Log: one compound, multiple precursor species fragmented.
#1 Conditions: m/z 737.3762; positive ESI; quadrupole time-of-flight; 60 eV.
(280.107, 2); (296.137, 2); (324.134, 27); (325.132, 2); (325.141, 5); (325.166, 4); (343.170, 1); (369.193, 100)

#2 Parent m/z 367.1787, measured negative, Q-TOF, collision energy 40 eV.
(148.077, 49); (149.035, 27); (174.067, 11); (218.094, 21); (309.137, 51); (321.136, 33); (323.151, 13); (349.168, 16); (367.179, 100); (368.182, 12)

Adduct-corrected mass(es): 368.1845 from 737.3762 as [2M+H]+, 368.1860 from 367.1787 as [M-H]-.
FORMULA	C20H24N4O3
FRAGMENTS	from the [M-H]- precursor, 349.168 C20H21N4O2-; 321.136 C18H17N4O2-; 309.137 C17H17N4O2-; 218.094 C11H12N3O2-; 148.077 C9H10NO-
SMILES	c1(N2CCOCC2)ccc(NC(=O)c2cccc(C(=O)N(C)C)c2)c(C)n1
